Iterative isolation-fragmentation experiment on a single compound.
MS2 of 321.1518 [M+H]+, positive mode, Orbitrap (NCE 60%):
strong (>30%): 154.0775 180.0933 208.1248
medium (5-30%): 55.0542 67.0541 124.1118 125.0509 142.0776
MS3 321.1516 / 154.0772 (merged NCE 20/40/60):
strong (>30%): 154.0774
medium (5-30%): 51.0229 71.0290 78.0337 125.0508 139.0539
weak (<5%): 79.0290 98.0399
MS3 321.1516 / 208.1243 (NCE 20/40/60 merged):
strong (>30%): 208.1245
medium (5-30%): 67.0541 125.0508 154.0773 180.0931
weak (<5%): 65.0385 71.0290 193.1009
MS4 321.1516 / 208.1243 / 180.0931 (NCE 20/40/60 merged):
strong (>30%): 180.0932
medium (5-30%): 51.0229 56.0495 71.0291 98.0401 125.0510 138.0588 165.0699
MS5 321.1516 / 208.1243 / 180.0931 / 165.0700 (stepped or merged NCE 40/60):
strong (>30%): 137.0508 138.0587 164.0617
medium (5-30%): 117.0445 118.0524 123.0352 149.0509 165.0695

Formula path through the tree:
C16H19F2N4O+, minus C9H10FNO gives C7H9FN3+
C16H19F2N4O+, minus C5H4FNO gives C11H15FN3+, minus C2H4 gives C9H11FN3+, minus CH3 gives C8H8FN3+
Q: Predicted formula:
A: C16H18F2N4O
Q: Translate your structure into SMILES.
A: CCc1ncnc(N2CCC(COc3ccc(F)cn3)C2)c1F
